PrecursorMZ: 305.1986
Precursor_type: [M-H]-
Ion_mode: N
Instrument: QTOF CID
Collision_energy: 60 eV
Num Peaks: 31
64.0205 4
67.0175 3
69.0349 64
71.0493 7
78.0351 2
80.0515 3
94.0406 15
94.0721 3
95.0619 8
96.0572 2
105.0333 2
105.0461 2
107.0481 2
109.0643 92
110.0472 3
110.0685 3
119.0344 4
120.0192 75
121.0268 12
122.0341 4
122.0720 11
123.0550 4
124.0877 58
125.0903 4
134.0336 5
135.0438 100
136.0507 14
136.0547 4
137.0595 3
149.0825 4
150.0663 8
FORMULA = C16H26N4O2
SMILES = CCc1cc(NC(=O)N2CCC(OCC3CC3)CC2)n(C)n1
NAME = 4-(cyclopropylmethoxy)-N-(3-ethyl-1-methyl-1H-pyrazol-5-yl)piperidine-1-carboxamide
